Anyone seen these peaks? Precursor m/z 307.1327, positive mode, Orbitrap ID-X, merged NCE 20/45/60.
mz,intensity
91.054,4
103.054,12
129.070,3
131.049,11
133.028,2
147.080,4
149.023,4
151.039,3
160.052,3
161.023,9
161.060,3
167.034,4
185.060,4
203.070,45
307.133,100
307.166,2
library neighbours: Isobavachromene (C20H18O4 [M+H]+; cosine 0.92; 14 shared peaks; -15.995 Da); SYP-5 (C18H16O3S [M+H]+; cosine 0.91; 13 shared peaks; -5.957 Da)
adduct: [M+H]+
candidate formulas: C20H18O3 (-0.6 ppm), C12H20ClFN4O2 (-1.5 ppm), C12H22N2O5S (+1.6 ppm); 21 CHNOPSFCl formulas within 5 ppm
formula: C20H18O3
fragments: 203.070 C12H11O3+; 131.049 C9H7O+; 103.054 C8H7+
diagnostic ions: 91.054 = benzyl/tropylium
class: Chalcones and dihydrochalcones
np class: Shikimates and Phenylpropanoids / Flavonoids
smiles: c1ccc(C=CC(=O)c2ccc3c(c2O)C=CC(C)(C)O3)cc1
name: lonchocarpin
